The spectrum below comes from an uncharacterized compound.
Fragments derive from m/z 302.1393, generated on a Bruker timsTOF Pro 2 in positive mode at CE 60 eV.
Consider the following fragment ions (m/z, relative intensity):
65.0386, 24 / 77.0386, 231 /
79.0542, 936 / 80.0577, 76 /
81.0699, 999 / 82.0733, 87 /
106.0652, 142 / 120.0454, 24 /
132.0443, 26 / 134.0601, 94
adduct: [M+H]+
formula: C17H19NO4
smiles: COC(=O)C1CN(C(=O)C2CC=CCC2)c2ccccc2O1
name: methyl 4-(cyclohex-3-ene-1-carbonyl)-3,4-dihydro-2H-1,4-benzoxazine-2-carboxylate
